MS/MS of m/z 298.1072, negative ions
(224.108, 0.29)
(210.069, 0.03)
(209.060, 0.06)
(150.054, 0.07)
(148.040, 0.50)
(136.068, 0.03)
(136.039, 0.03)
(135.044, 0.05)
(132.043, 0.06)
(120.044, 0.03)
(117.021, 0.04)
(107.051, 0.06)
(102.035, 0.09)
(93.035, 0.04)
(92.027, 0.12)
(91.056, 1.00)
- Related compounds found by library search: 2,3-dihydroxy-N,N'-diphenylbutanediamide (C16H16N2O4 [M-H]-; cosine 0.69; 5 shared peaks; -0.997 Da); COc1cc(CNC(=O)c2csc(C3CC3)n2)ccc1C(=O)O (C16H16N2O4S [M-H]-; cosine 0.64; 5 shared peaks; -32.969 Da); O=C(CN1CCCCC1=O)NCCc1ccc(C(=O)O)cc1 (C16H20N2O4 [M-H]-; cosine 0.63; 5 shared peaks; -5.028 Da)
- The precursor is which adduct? [M-H]-
- Elemental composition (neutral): C17H17NO4
- Compute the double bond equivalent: 10
- Groups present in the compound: carboxylic acid; amide; methoxy; benzene ring
- Propose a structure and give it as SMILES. COc1ccc(C(=O)NCCc2cccc(C(=O)O)c2)cc1
- Instrument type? Bruker timsTOF Pro 2
- CE: 40 eV
- Collision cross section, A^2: 174.0
